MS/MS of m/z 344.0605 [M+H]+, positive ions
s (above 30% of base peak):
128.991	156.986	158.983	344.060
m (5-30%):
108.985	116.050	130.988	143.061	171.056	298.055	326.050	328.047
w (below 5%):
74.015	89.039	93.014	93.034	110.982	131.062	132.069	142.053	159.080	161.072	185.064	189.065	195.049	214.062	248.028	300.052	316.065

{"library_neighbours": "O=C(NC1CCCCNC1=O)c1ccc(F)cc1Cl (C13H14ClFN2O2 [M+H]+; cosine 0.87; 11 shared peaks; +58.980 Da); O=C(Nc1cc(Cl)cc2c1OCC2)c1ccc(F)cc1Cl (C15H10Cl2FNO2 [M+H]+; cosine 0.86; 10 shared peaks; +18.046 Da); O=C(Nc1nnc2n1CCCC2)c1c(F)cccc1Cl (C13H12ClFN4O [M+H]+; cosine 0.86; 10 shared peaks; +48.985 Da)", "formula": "C17H11ClFN3O2", "smiles": "O=C(Nc1cccc(Oc2cnccn2)c1)c1cc(Cl)ccc1F", "instrument": "Bruker timsTOF Pro 2", "collision_energy": "stepped 20/40/60 eV", "ccs": "175.3"}
